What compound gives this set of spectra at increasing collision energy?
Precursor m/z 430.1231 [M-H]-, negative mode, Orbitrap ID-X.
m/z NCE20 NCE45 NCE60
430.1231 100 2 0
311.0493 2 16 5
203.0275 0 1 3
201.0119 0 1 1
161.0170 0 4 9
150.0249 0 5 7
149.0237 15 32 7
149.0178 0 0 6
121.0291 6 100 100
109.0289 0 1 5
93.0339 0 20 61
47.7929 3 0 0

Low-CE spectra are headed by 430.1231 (C24H20N3O3S-); high-CE spectra are headed by 121.0291 (C7H5O2-).
1. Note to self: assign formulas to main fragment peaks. 311.0493 C16H11N2O3S-; 149.0237 C8H5O3-; 121.0291 C7H5O2-; 93.0339 C6H5O-
2. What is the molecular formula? C24H21N3O3S
3. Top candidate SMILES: N#Cc1c(NC(=O)C2COc3ccccc3O2)sc2c1CCN(Cc1ccccc1)C2
